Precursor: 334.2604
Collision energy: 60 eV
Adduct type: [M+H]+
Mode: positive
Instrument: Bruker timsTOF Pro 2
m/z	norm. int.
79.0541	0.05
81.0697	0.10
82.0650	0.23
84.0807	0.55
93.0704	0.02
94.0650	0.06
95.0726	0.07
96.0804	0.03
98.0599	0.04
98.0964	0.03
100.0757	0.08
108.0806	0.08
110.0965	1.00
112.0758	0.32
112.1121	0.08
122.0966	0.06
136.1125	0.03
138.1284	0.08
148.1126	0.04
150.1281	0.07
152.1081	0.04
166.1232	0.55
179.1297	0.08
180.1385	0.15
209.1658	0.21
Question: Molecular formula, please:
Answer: C18H31N5O
Question: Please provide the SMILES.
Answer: CC(C)(C)n1ncnc1CN1CCC(CN2CCCCC2=O)CC1
